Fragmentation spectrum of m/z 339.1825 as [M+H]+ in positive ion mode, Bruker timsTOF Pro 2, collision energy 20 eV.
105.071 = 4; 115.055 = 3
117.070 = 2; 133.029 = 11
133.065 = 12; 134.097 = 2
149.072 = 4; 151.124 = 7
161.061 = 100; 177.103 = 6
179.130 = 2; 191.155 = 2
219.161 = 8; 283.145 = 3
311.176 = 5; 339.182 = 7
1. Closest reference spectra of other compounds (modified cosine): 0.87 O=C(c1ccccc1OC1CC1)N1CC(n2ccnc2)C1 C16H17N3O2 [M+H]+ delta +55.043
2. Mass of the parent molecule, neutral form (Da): 338.1743
3. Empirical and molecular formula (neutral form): C19H22N4O2
4. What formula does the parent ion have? C19H23N4O2+
5. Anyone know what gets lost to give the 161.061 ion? C9H14N4
6. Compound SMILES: C=CCOc1ccccc1C(=O)N1CCC(n2cc(C3CC3)nn2)C1
